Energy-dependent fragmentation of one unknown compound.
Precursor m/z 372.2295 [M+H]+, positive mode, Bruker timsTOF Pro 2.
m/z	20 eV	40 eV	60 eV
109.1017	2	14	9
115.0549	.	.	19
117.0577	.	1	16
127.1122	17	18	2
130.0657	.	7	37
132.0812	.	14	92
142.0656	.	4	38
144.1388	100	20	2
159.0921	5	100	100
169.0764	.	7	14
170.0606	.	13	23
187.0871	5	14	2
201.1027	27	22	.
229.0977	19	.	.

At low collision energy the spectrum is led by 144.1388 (C8H18NO+); at high energy, 159.0921 (C10H11N2+) takes over.
Key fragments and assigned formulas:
229.0977 C13H13N2O2+, 201.1027 C12H13N2O+, 187.0871 C11H11N2O+, 170.0606 C11H8NO+, 169.0764 C11H9N2+, 159.0921 C10H11N2+, 144.1388 C8H18NO+, 142.0656 C10H8N+
What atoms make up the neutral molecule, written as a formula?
C21H29N3O3
Annotation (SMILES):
CC(=O)NC(Cc1c[nH]c2ccccc12)C(=O)NC(C)CCC1CCCO1
